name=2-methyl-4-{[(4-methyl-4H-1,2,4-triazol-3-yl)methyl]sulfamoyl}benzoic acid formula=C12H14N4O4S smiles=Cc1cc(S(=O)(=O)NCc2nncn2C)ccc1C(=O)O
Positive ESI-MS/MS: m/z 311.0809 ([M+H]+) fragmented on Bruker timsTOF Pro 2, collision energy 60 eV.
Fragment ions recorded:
mz,intensity,formula
77.039,999,C6H5+
84.056,539,C3H6N3+
79.055,393,C6H7+
96.056,212,C4H6N3+
97.052,174,C3H5N4+
135.044,158,C8H7O2+
91.055,111,C7H7+
117.058,80,
